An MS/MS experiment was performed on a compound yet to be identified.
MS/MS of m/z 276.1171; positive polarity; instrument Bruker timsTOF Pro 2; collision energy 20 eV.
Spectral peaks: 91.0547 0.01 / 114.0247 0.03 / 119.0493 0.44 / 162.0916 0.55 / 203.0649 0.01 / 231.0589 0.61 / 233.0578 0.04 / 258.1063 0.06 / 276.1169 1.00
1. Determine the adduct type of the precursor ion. [M+H]+
2. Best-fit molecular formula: C14H17N3OS
3. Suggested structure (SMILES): CCNC(=O)c1cccc(CSc2nccn2C)c1
